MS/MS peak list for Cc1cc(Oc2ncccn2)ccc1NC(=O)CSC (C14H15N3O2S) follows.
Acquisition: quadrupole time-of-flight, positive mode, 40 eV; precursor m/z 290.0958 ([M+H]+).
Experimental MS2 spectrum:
          mz         Int.   assignment
======================================
      97.041           14     C4H5N2O+
     106.066           83       C7H8N+
     147.068           12      C9H9NO+
     159.092           66    C10H11N2+
     185.072           21    C11H9N2O+
     199.088           14
     201.090           15
     202.098          100   C11H12N3O+
Collision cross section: 175.6
